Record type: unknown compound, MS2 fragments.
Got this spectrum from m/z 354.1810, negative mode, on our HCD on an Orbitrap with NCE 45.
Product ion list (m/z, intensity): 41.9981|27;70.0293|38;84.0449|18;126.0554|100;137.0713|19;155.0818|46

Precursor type [M-H]-; M(neutral) = 354.1810 + 1.0073 = 355.1883 Da.
Filtering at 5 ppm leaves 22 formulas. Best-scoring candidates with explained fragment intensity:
C15H25F4N3O2 0.0 ppm, 100%
C13H22FN9O2 +0.6 ppm, 100%
C14H26N7O2P -0.8 ppm, 100%
C10H23F2N9O3 -2.6 ppm, 100%
C20H25N3O3 -3.7 ppm, 100%
Tie-break: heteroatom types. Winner C20H25N3O3 (-3.7 ppm, RDBE 10); runner-up C15H25F4N3O2 needs more element kinds.
Subformula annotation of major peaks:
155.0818 C7H11N2O2-, loss of C13H13NO
137.0713 C7H9N2O-, loss of C13H15NO2
126.0554 C6H8NO2-, loss of C14H16N2O
70.0293 C3H4NO-, loss of C17H20N2O2
41.9981 CNO-, loss of C19H24N2O2; cyanate
Answer: C20H25N3O3, CC1(C(=O)NC2CC(=O)N(C3CC3c3ccccc3)C2)CCC(=O)NC1
Without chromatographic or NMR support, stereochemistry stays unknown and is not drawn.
